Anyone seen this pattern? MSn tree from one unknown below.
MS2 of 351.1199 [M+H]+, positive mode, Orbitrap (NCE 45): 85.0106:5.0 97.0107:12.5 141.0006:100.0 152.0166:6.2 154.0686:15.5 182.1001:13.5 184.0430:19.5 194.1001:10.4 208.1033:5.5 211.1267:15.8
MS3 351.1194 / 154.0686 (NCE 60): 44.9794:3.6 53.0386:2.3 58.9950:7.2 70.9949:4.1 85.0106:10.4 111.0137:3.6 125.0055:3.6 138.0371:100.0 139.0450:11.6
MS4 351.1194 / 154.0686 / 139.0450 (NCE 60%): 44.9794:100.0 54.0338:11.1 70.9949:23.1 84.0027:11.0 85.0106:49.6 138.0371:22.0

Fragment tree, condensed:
C17H23N2O2S2+, minus C9H11NO2S gives C8H12NS+, minus CH3 gives C7H9NS+
{"formula": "C17H22N2O2S2", "smiles": "CC(C)c1csc(C2CCCN(Cc3ccsc3C(=O)O)C2)n1"}
